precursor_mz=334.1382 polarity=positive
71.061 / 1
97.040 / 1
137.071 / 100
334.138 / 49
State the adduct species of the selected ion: [M+H]+
State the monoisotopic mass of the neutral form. 333.1300
Which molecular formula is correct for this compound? C14H18F3N3O3
Label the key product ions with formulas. 137.071 C7H9N2O+
Total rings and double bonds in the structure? 6
Structure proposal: O=C(NCc1cc2n(n1)CCCO2)C1(C(F)(F)F)CCOCC1
Which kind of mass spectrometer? Bruker timsTOF Pro 2
Energy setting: 20/40/60 eV combined
CCS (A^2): 170.2
